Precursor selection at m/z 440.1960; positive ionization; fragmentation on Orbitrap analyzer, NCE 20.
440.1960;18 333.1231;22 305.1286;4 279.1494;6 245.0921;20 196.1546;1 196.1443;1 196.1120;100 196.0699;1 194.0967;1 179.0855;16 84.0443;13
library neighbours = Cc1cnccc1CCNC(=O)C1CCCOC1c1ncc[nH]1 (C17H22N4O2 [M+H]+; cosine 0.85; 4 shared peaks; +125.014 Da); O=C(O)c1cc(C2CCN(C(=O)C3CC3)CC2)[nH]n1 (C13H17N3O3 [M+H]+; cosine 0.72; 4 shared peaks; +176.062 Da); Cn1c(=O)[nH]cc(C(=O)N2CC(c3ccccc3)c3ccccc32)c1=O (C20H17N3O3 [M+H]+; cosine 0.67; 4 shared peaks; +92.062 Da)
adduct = [M+H]+
neutral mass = 439.1896
formula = C27H25N3O3
groups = amide; imide; urea; benzene ring
smiles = Cc1cccc(N2C(=O)NC(CCC(=O)N3Cc4ccccc4-c4ccccc4C3)C2=O)c1
